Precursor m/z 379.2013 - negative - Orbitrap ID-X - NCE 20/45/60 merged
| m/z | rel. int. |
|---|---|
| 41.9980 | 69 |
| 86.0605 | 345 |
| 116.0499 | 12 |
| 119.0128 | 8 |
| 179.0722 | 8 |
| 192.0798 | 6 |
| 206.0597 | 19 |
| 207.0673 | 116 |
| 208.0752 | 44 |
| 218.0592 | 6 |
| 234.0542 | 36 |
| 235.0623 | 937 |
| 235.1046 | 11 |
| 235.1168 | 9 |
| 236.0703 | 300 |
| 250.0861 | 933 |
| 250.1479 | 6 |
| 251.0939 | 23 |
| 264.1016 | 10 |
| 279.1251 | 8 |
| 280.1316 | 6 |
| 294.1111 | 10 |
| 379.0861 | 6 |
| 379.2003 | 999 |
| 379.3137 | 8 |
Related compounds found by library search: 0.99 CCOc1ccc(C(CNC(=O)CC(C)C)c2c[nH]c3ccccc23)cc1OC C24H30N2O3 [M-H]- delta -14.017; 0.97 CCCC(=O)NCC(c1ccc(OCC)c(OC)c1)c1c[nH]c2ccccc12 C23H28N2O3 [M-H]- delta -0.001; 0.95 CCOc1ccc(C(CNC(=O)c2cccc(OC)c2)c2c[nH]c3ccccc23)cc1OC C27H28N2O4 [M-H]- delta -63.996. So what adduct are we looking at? [M-H]-. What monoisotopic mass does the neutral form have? 380.2100. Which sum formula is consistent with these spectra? C23H28N2O3. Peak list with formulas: 250.0861 C16H12NO2-, 86.0605 C4H8NO-, 41.9980 CNO-. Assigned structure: CCOc1ccc(C(CNC(=O)C(C)C)c2c[nH]c3ccccc23)cc1OC.
